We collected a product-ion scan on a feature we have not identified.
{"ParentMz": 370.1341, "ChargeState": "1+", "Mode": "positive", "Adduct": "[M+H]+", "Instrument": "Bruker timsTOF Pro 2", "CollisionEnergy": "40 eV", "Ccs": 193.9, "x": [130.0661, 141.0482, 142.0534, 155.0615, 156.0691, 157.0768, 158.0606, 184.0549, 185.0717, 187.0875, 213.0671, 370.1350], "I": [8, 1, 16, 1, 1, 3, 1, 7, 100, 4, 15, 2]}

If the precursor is [M+H]+, then M = 370.1341 - 1.0073 = 369.1268 Da.
93 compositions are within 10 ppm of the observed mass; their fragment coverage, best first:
C15H20FN5O3S -0.7 ppm, 100%
C16H24N3O3PS -2.1 ppm, 100%
C18H19N5O2S +2.4 ppm, 100%
C17H24ClN3O2S -2.6 ppm, 100%
C15H18ClF2N7 -3.3 ppm, 100%
Both C18H19N5O2S and C15H18ClF2N7 account for the product ions equally. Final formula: C18H19N5O2S (+2.4 ppm, RDBE 12).
Assign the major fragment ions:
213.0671 C12H9N2O2+, loss of C6H11N3S
187.0875 C11H11N2O+, loss of C7H9N3OS
185.0717 C11H9N2O+, loss of C7H11N3OS
184.0549 C7H10N3OS+, loss of C11H10N2O
142.0534 C9H6N2+, loss of C9H14N3O2S
Explained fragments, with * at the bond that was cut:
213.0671 *C(=O)c1nn(-c2ccc(C)cc2)ccc1=O
187.0875 *c1nn(-c2ccc(C)cc2)ccc1=O
185.0717 *c1nn(-c2ccc(C)cc2)ccc1=O
184.0549 *C(=O)Nc1nnc(CC(C)C)s1
Formula C18H19N5O2S - structure c1(C(=O)Nc2nnc(CC(C)C)s2)nn(-c2ccc(C)cc2)ccc1=O.
